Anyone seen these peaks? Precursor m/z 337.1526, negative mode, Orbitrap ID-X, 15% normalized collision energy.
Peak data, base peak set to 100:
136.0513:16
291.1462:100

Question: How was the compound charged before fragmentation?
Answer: [M+HCOO]-
Question: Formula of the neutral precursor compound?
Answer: C14H20N4O3
Question: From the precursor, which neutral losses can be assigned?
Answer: CH2O2 (formic acid from the adduct) to 291.1462
Question: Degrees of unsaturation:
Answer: 7
Question: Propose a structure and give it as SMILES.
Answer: CC1(C)CC(NC(=O)Nc2ccc(C(N)=O)nc2)CCO1
